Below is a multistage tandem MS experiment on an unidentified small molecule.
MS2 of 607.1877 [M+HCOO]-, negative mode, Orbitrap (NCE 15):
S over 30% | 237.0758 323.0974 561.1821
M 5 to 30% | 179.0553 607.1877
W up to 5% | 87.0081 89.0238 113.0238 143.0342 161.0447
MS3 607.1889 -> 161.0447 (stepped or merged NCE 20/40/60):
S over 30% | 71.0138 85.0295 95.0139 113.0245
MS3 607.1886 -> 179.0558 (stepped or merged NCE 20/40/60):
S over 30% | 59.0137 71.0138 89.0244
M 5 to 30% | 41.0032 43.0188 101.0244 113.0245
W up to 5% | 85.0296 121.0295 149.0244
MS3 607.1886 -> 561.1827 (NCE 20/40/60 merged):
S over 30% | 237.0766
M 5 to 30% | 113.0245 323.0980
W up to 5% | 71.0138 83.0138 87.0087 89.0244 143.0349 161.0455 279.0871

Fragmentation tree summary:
C25H35O17- -(C19H26O12)-> C6H9O5-
C25H35O17- -(C19H24O11)-> C6H11O6-
C25H35O17- -(CH2O2)-> C24H33O15-
1. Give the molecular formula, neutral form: C24H34O15
2. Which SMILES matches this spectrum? COc1cc(C=CC(=O)OC2C(O)C(CO)OC2(CO)OC2OC(CO)C(O)C(O)C2O)cc(OC)c1OC
3. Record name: Glomeratose A
